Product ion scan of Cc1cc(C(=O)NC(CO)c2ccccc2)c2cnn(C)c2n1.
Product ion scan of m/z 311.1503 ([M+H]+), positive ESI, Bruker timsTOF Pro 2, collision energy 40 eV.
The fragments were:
[91.054; 51 / 103.054; 216 / 105.045; 474 / 106.066; 44 / 119.061; 61 / 121.071; 68 / 146.072; 284 / 147.080; 629 / 162.103; 139 / 163.101; 62 / 164.082; 42 / 174.066; 327 / 191.093; 1000 / 238.134; 46 / 265.146; 44 / 311.151; 65]
CCS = 181.2
